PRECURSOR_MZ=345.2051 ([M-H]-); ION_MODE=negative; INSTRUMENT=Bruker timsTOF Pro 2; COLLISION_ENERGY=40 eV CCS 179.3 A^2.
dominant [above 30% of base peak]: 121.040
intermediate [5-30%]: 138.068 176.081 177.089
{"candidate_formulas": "C17H26N6O2 (+1.9 ppm), C16H31ClN4O2 (-3.4 ppm), C12H26F4N6O (+5.6 ppm), C19H35ClOS (+7.7 ppm), C18H35O2PS (+8.2 ppm); 29 CHNOPSFCl formulas within 10 ppm", "formula": "C17H26N6O2", "fragments": "138.068 C6H8N3O-, 121.040 C6H5N2O-", "smiles": "CCN1CCOC(CNC(=O)CCc2c[nH]cn2)C1c1ccnn1C"}
